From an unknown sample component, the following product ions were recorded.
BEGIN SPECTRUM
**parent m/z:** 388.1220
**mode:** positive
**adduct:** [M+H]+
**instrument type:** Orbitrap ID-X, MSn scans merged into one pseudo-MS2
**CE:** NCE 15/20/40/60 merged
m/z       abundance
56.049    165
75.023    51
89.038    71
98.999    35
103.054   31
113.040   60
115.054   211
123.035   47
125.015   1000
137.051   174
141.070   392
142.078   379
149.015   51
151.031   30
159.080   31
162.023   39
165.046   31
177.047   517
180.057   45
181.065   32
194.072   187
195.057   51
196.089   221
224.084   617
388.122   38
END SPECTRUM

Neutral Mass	387.1150
Precursor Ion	C20H20ClFN3O2+
Fragments	224.084 C12H15ClNO+; 196.089 C11H15ClN+; 177.047 C11H10Cl+; 141.070 C11H9+; 125.015 C7H6Cl+
Diagnostic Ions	125.015 = chlorobenzyl
Formula	C20H19ClFN3O2
Rdbe	12
Groups	secondary amine, benzene ring, aryl fluoride, aryl chloride
Smiles	Fc1ccc(-c2noc(CNC3(Cc4ccc(Cl)cc4)CCOC3)n2)cc1
